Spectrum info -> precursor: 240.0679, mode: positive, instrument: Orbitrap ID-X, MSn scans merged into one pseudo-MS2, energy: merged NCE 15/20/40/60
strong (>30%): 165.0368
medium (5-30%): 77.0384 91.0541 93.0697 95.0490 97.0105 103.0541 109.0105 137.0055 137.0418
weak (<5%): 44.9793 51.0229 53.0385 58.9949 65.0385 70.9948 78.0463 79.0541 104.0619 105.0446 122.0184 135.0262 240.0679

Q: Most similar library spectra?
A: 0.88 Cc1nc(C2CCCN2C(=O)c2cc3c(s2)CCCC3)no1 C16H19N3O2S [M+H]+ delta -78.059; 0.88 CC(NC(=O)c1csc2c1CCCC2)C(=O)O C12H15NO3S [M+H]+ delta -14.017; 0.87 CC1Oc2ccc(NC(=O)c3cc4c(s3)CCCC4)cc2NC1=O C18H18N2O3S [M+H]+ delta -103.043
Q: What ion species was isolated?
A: [M+H]+
Q: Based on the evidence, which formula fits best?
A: C11H13NO3S
Q: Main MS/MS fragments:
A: 165.0368 C9H9OS+, 137.0418 C8H9S+, 97.0105 C5H5S+
Q: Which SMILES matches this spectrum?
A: O=C(O)CNC(=O)c1cc2c(s1)CCCC2
